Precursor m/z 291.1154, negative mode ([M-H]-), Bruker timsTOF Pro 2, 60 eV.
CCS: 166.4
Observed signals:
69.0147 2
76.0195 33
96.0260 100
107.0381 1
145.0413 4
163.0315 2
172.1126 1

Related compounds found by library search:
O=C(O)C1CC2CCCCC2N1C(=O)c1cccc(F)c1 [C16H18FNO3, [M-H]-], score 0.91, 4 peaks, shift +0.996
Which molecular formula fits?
C15H17FN2O3
Proposed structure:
O=C(O)C1CC2CCCCC2N1C(=O)c1cncc(F)c1
